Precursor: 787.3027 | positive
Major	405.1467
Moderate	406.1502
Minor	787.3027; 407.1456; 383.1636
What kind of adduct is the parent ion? [2M+Na]+
Give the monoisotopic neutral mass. 382.1562
Empirical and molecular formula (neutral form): C18H26N2O5S
Instrument: Bruker timsTOF Pro 2
CE: 20/40/60 eV combined
Collision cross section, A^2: 286.3
